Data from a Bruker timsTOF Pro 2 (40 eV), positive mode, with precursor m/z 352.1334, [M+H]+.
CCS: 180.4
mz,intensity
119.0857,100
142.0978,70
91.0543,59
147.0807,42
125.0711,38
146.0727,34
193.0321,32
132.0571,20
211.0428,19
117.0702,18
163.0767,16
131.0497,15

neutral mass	351.1253
precursor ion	C16H22N3O4S+
fragments	211.0428 C10H11O3S+; 193.0321 C10H9O2S+; 147.0807 C10H11O+; 142.0978 C6H12N3O+; 125.0711 C6H9N2O+; 119.0857 C9H11+; 117.0702 C9H9+; 91.0543 C7H7+
diagnostic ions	91.0543 = benzyl/tropylium
formula	C16H21N3O4S
rdbe	8
groups	aniline nitrogen, sulfonamide, benzene ring
smiles	c1(NS(=O)(=O)c2cccc3c2OC(C)(C)C3)nnc(CC(C)C)o1
